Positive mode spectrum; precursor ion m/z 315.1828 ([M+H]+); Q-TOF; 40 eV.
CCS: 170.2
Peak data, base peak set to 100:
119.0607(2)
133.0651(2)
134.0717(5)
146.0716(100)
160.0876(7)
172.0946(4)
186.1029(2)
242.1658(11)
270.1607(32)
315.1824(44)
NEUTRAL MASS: 314.1743
PRECURSOR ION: C17H23N4O2+
FRAGMENTS: 270.1607 C16H20N3O+; 242.1658 C15H20N3+; 146.0716 C8H8N3+
NEUTRAL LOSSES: CH3NO (formamide (or NH3 + CO)) to 270.1607
FORMULA: C17H22N4O2
RDBE: 9
GROUPS: amide, aniline nitrogen, benzene ring, piperidine, imidazole
SMILES: NC(=O)C1CCC(C2CCN(c3nc4ccccc4[nH]3)CC2)O1
NAME: (2R,5S)-5-[1-(1H-1,3-benzodiazol-2-yl)piperidin-4-yl]oxolane-2-carboxamide
